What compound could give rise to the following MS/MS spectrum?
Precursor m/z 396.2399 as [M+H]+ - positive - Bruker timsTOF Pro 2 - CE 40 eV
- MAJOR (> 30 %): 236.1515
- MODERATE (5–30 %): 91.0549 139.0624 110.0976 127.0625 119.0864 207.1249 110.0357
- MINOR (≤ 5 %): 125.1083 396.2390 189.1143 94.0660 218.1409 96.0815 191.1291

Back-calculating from [M+H]+, 396.2399 - 1.0073 yields a neutral mass of 395.2326 Da.
Mass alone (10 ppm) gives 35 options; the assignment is C22H29N5O2, error +1.3 ppm, RDBE 11.
The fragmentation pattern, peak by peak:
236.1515 C11H18N5O+, loss of C11H12O
207.1249 C10H15N4O+, loss of C12H15NO
139.0624 C5H7N4O+, loss of C17H23NO
127.0625 C4H7N4O+, loss of C18H23NO
119.0864 C9H11+, loss of C13H19N5O2
110.0976 C7H12N+, loss of C15H18N4O2
91.0549 C7H7+, loss of C15H23N5O2; benzyl/tropylium
Annotation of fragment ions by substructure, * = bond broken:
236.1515 *N1CCC2(CCN(C(=O)c3ncn(C)n3)C2)C1
127.0625 *N(*)C(=O)c1ncn(C)n1
119.0864 *C(CC)c1ccccc1
91.0549 *C(*)c1ccccc1
Result: 1-[7-(1-methyl-1H-1,2,4-triazole-3-carbonyl)-2,7-diazaspiro[4.4]nonan-2-yl]-3-phenylpentan-1-one | C22H29N5O2 | CCC(CC(=O)N1CCC2(CCN(C(=O)c3ncn(C)n3)C2)C1)c1ccccc1
